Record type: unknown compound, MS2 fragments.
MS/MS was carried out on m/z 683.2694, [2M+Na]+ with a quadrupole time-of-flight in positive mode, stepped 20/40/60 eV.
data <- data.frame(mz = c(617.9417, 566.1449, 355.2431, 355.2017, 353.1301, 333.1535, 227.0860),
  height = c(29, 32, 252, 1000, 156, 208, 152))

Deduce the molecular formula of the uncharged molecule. C18H22N2O2S
Molecular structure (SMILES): CC(NC(=O)CSCc1noc2c1CCCC2)c1ccccc1
